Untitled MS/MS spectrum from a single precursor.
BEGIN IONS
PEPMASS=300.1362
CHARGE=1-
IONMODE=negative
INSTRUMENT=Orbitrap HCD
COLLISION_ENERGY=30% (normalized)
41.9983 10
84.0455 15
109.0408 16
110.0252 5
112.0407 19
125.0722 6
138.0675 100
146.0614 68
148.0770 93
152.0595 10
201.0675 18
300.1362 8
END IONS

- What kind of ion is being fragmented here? [M-H]-
- Which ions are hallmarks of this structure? 41.9983 = cyanate
- Formula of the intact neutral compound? C16H19N3O3
- Connectivity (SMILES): CCc1onc(C)c1NC(=O)N1CCc2ccc(O)cc2C1
